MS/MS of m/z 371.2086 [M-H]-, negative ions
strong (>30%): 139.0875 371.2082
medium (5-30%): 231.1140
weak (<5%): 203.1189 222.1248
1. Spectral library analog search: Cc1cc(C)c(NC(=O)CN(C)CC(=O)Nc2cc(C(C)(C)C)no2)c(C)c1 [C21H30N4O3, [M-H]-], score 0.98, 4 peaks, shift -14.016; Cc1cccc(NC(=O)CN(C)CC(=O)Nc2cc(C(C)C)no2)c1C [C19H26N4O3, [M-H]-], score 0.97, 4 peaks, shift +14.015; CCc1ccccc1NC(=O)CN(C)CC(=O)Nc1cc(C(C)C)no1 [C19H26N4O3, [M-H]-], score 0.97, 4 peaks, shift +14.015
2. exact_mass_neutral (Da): 372.2161
3. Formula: C20H28N4O3
4. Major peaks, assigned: 231.1140 C13H15N2O2-; 203.1189 C12H15N2O-; 139.0875 C7H11N2O-
5. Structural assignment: N(C(=O)CN(C)CC(=O)Nc1ccccc1CC)c1cc(C(C)(C)C)no1
6. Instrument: Bruker timsTOF Pro 2
7. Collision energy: 20 eV
8. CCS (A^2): 197.4
